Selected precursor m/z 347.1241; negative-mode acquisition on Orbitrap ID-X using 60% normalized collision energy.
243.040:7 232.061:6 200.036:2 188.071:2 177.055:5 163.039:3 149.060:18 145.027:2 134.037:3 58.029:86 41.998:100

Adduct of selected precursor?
[M-H]-
Candidate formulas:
C17H20N2O6 (-2.2 ppm), C16H23F2O4P (+3.4 ppm), C13H22ClFN6S (+4.2 ppm); 41 CHNOPSFCl formulas within 5 ppm
Identify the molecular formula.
C17H20N2O6
What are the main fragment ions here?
149.060 C9H9O2-, 58.029 C2H4NO-, 41.998 CNO-
Identity:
methyl 3-acetyl-4-(3,4-dimethoxyphenyl)-6-methyl-2-oxo-1,2,3,4-tetrahydropyrimidine-5-carboxylate
Resolved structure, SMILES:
COC(=O)C1=C(C)NC(=O)N(C(C)=O)C1c1ccc(OC)c(OC)c1
